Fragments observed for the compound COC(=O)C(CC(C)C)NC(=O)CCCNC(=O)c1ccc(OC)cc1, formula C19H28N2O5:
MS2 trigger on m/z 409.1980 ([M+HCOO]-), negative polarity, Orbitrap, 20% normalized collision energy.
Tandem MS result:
44.9976 [70]
151.0388 [3]
179.1175 [3]
202.0858 [5]
287.1745 [18]
331.1640 [100]
363.1901 [4]
